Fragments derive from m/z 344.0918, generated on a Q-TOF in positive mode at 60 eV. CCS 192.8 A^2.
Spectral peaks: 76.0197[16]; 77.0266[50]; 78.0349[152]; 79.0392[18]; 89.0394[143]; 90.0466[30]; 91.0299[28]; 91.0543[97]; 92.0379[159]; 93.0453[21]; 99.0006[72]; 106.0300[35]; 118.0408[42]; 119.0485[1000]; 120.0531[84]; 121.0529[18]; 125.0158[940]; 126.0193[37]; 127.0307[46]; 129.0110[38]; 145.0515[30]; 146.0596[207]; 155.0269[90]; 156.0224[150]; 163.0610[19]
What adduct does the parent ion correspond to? [M+H]+
Monoisotopic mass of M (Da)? 343.0836
Which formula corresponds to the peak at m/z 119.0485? C8H7O+
Neutral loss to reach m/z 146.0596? C7H7ClN4O
From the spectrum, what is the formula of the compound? C16H14ClN5O2
Degree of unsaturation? 12
SMILES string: COc1ccc(Cl)cc1CNC(=O)c1ccnc(-n2cncn2)c1
